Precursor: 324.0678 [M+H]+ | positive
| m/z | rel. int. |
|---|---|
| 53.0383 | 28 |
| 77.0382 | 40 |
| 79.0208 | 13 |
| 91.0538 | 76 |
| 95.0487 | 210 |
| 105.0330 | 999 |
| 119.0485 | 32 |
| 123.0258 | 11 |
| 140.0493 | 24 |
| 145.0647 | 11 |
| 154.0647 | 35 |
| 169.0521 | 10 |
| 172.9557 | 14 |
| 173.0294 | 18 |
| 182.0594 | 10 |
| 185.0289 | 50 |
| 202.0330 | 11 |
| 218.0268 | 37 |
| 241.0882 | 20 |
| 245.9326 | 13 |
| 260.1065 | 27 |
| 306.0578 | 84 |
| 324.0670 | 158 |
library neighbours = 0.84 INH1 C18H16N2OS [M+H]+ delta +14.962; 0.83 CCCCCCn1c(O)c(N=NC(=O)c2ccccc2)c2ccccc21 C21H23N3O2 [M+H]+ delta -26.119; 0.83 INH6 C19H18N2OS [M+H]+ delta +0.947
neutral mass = 323.0616
candidate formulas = C11H7F6N5 (-0.1 ppm), C8H19FNO7PS (+0.4 ppm), C11H16ClFN3O3P (+1.1 ppm), C18H13NO3S (-3.4 ppm); 42 CHNOPSFCl formulas within 5 ppm
formula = C18H13NO3S
fragments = 306.0578 C18H12NO2S+; 218.0268 C11H8NO2S+; 105.0330 C7H5O+; 91.0538 C7H7+; 77.0382 C6H5+
diagnostic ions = 105.0330 = benzoyl, 77.0382 = phenyl
smiles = O=C(CN1c2cccc3cccc(c23)S1(=O)=O)c1ccccc1
instrument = Orbitrap ID-X
collision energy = NCE 15/20/60 merged
